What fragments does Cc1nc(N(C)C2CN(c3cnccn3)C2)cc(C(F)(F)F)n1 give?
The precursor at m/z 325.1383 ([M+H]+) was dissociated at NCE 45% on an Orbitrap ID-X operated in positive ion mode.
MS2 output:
abundant (> 30 %):
134.071 [C7H8N3+]
less abundant (5–30 %):
97.040	107.060 [C6H7N2+]	177.064	192.074 [C7H9F3N3+]	216.075 [C9H9F3N3+]	218.090 [C9H11F3N3+]	230.090 [C10H11F3N3+]
low abundance (≤ 5 %):
96.056 [C4H6N3+]	106.040 [C5H4N3+]	124.051	133.064	135.055	175.068	325.139 [C14H16F3N6+]
